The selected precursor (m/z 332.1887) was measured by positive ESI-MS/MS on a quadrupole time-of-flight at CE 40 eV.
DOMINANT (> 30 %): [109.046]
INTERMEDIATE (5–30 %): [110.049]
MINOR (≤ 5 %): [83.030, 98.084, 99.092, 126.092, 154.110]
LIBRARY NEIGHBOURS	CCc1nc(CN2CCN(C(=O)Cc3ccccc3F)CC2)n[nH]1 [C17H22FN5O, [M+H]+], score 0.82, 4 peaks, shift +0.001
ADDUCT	[M+H]+
CANDIDATE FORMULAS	C17H22FN5O (+1.8 ppm), C17H30FNS2 (+3.2 ppm), C15H27FN3O2P (-3.2 ppm), C18H31Cl2N (-5.8 ppm); 25 CHNOPSFCl formulas within 10 ppm
FORMULA	C17H22FN5O
DIAGNOSTIC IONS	109.046 = fluorobenzyl
GROUPS	amide, tertiary amine, benzene ring, aryl fluoride
SMILES	CC(C(=O)N1CCCN(Cc2ccc(F)cc2)CC1)n1cncn1
